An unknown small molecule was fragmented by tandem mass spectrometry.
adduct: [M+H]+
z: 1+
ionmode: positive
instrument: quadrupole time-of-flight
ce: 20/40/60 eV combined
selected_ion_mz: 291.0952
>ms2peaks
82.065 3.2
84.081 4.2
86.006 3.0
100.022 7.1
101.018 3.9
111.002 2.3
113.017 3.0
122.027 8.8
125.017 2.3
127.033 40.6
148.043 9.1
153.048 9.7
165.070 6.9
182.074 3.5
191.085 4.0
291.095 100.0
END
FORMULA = C10H18N4O2S2
GROUPS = tertiary amine; aniline nitrogen; sulfonamide; piperazine; thiazole
SMILES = C(CCS(N)(=O)=O)N1CCN(c2nccs2)CC1
NAME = 3-[4-(1,3-thiazol-2-yl)piperazin-1-yl]propane-1-sulfonamide
